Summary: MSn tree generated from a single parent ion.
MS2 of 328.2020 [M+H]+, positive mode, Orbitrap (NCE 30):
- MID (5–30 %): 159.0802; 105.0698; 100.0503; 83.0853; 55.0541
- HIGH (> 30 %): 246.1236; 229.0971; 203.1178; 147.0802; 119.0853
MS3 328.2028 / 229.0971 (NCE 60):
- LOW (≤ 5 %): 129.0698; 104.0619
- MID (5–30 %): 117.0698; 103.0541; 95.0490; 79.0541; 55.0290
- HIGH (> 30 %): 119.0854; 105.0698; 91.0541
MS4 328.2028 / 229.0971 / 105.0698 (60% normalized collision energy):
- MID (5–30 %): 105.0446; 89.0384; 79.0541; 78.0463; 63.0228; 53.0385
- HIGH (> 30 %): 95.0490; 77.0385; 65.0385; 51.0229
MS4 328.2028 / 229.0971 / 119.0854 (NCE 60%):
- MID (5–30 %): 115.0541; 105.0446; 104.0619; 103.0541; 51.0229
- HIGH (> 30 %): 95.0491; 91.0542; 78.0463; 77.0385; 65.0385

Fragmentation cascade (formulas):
C19H26N3O2+, minus C6H13N gives C13H13N2O2+, minus C5H4N2O2 gives C8H9+
C19H26N3O2+, minus C6H13N gives C13H13N2O2+, minus C4H2N2O2 gives C9H11+
{"formula": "C19H25N3O2", "smiles": "Cc1cccc(CCc2nc(CC(=O)NC3CCCCC3)no2)c1"}
